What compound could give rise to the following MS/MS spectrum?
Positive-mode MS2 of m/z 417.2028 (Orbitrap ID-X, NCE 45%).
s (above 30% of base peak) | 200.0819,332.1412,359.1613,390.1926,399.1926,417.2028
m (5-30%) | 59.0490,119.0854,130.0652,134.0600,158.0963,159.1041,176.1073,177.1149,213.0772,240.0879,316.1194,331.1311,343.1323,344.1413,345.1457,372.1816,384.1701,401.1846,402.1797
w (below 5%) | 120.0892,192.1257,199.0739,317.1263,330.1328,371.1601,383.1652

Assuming [M+H]+, subtracting the adduct gives 417.2028 - 1.0073 = 416.1955 Da for the neutral.
Mass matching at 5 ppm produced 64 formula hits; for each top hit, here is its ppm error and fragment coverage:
C23H24N6O2 -1.3 ppm, 89%
C14H26FN10O2P -1.6 ppm, 88%
C15H26ClFN10O -2.0 ppm, 86%
Rather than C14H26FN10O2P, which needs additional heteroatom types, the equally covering C23H24N6O2 is selected (-1.3 ppm, RDBE 15).
My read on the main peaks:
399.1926 C23H23N6O+, loss of water (H2O)
390.1926 C22H24N5O2+, loss of hydrogen cyanide (CHN)
359.1613 C20H19N6O+, loss of C3H6O
177.1149 C11H15NO+, loss of C12H10N5O
134.0600 C8H8NO+, loss of C15H17N5O
Interpreted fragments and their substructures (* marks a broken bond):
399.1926 *C1CCN(c2ccc(Nc3ncc4c(n3)N(C)c3ccccc3C(=O)N4)cc2)CC1
390.1926 *c1ccccc1C(=O)Nc1cnc(Nc2ccc(N3CCC(O)CC3)cc2)nc1*
177.1149 *c1ccc(N2CCC(O)CC2)cc1
134.0600 *C(=O)c1ccccc1N(*)C
Which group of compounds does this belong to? Organoheterocyclic compounds > Piperidines > Phenylpiperidines
So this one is XMD16-5, C23H24N6O2, with SMILES CN1c2ccccc2C(=O)Nc2cnc(Nc3ccc(N4CCC(O)CC4)cc3)nc21.
